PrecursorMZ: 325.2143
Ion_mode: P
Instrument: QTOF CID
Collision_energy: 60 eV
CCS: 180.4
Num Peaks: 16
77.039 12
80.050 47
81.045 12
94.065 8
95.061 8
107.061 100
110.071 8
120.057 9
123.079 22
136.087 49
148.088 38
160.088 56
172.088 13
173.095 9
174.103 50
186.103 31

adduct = [M+H]+
neutral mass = 324.2062
precursor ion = C18H25N6+
fragments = 186.103 C11H12N3+; 174.103 C10H12N3+; 160.088 C9H10N3+; 148.088 C8H10N3+; 136.087 C7H10N3+; 123.079 C6H9N3+; 107.061 C6H7N2+; 80.050 C5H6N+
formula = C18H24N6
rdbe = 10
groups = aniline nitrogen; pyrrolidine
smiles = Cc1cnc(C)c(N2CC(c3nc(C4CC4)n[nH]3)C(C3CC3)C2)n1
name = 3-[(3R,4R)-3-cyclopropyl-4-(3-cyclopropyl-1H-1,2,4-triazol-5-yl)pyrrolidin-1-yl]-2,5-dimethylpyrazine
